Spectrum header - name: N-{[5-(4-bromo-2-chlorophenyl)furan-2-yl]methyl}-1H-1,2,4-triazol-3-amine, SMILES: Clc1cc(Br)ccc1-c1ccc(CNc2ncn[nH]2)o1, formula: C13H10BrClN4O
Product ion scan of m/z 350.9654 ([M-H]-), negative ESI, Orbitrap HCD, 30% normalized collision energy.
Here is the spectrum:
WEAK [up to 5%]: 83.0354 [C2H3N4-] 188.9098 [C6H3BrCl-] 109.0510 | MEDIUM [5 to 30%]: 82.0277 [C2H2N4-] 78.9180 [Br-] 93.0198 | STRONG [over 30%]: 161.0455 [C7H5N4O-]
